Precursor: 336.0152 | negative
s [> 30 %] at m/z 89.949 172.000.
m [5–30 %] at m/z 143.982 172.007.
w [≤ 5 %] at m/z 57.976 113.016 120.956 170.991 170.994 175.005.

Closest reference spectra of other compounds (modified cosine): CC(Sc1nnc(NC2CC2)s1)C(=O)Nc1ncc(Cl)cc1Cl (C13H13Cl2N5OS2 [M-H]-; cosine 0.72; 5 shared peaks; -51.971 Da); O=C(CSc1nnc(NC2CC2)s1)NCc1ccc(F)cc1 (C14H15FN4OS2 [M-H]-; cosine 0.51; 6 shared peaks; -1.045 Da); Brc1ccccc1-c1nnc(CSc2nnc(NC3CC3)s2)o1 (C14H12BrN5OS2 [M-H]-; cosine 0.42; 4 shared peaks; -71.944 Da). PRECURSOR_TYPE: [M-H]-. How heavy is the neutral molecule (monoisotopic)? 337.0223. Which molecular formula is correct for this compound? C13H12ClN5S2. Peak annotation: 172.000 C5H6N3S2-; 143.982 C4H4N2S2-. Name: 5-{[(5-chloro-1H-1,3-benzodiazol-2-yl)methyl]sulfanyl}-N-cyclopropyl-1,3,4-thiadiazol-2-amine. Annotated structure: Clc1ccc2[nH]c(CSc3nnc(NC4CC4)s3)nc2c1. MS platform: Bruker timsTOF Pro 2. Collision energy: 40 eV. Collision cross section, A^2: 169.4.
